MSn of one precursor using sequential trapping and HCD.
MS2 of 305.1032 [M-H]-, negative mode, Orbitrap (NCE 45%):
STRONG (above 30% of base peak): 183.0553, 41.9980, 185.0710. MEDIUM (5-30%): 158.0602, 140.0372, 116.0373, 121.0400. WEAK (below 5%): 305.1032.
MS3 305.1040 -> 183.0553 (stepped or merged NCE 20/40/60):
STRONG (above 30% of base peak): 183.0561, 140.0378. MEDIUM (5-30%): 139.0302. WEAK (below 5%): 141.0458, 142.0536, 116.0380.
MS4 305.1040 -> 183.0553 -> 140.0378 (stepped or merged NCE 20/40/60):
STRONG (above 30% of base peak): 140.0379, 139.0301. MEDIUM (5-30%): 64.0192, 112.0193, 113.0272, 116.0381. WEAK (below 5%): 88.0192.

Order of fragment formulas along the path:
C17H13N4O2- -(C6H6N2O)-> C11H7N2O- -(C2H3O)-> C9H4N2-
FORMULA	C17H14N4O2
SMILES	CC(=O)c1ccc2[nH]cc(C=NNC(=O)c3ccncc3)c2c1
